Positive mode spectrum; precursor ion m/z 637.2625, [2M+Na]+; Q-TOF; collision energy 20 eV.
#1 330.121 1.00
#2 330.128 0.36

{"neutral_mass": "307.1354", "formula": "C15H21N3O2S"}
